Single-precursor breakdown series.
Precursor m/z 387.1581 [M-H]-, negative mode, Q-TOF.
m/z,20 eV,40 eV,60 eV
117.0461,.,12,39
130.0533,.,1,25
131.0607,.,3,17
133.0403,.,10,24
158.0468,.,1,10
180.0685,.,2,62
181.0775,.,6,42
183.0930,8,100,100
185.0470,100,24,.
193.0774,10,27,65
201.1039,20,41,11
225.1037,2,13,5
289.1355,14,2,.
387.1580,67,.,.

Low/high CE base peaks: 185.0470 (C9H5N4O-) / 183.0930 (C12H11N2-).
{"fragments": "225.1037 C14H13N2O-, 201.1039 C12H13N2O-, 185.0470 C9H5N4O-, 183.0930 C12H11N2-, 181.0775 C12H9N2-, 180.0685 C12H8N2-, 133.0403 C7H5N2O-, 131.0607 C8H7N2-", "formula": "C21H20N6O2", "smiles": "O=C(Cn1nnc(-c2ccccc2)n1)N1c2ccccc2NC(=O)C12CCCC2"}
